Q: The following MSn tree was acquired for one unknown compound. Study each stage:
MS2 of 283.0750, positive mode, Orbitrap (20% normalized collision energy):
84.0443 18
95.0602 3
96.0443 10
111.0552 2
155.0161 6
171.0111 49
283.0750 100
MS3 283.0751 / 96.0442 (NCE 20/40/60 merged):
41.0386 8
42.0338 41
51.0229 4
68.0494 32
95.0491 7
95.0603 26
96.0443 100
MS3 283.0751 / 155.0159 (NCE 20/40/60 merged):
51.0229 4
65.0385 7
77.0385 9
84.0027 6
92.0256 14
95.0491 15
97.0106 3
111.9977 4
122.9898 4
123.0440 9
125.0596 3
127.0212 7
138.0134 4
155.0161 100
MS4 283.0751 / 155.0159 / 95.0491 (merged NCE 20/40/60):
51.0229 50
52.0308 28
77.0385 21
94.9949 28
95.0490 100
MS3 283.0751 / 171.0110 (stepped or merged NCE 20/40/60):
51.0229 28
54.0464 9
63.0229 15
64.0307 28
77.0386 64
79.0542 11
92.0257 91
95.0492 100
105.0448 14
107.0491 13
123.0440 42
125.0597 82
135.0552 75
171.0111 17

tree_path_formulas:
C12H15N2O4S+, minus C7H9NO3S gives C5H6NO+
C12H15N2O4S+, minus C5H8N2O2 gives C7H7O2S+, minus COS gives C6H7O+
C12H15N2O4S+, minus C5H8N2O gives C7H7O3S+
{"adduct": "[M+H]+", "formula": "C12H14N2O4S", "smiles": "COc1ccc(S(=O)(=O)NCc2ocnc2C)cc1", "name": "4-methoxy-N-[(4-methyl-1,3-oxazol-5-yl)methyl]benzene-1-sulfonamide"}
